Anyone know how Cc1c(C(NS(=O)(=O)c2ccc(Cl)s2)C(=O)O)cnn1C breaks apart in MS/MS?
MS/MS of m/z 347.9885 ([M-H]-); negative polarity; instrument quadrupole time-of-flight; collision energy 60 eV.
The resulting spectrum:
> 77.9657	4% (NO2S-)
> 80.9811	99% (C4HS-)
> 116.9568	100% (C4H2ClS-)
> 159.9536	13% (C4H2NO2S2-)
